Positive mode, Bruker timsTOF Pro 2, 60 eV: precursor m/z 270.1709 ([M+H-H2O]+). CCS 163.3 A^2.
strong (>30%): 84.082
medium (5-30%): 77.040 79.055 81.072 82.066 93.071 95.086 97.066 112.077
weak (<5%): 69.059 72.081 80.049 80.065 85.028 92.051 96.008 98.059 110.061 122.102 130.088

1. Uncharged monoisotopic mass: 287.1746
2. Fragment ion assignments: 84.082 C5H10N+, 82.066 C5H8N+
3. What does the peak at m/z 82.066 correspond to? C5H8N+
4. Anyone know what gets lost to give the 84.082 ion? C10H10N4
5. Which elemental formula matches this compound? C15H21N5O
6. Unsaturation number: 8
7. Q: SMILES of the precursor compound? C1CCN(C(=O)c2cc[nH]n2)CC1n1ccnc1C(C)C
